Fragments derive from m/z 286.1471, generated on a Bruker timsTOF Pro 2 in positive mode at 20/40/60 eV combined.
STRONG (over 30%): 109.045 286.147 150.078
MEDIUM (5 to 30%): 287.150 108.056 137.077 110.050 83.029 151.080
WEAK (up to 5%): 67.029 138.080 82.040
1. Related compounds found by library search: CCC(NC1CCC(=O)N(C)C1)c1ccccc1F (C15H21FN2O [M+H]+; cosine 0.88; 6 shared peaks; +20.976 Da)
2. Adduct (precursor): [M+H]+
3. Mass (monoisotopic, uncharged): 285.1390
4. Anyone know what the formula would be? C15H16FN5
5. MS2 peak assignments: 150.078 C6H8N5+; 137.077 C9H10F+; 109.045 C7H6F+
6. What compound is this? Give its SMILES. Cc1cc(NC(C)Cc2ccc(F)cc2)n2ncnc2n1
7. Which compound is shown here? N-[1-(4-fluorophenyl)propan-2-yl]-5-methyl-[1,2,4]triazolo[1,5-a]pyrimidin-7-amine
